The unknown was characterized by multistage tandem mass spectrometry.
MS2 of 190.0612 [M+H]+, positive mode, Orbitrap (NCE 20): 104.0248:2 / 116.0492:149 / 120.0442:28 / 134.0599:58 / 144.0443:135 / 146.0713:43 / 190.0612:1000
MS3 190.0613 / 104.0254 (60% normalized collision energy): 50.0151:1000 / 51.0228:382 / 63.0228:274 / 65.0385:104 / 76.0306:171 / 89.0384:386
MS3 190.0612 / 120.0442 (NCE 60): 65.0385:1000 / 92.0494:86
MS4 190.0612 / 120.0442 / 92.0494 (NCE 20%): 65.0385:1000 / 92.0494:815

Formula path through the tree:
C9H8N3O2+, minus C2H4N3O gives C7H4O+
Formula	C9H7N3O2
Smiles	O=C(O)c1ccccc1-n1ccnn1
Name	2-(1H-1,2,3-TRIAZOL-1-YL)BENZOIC ACID
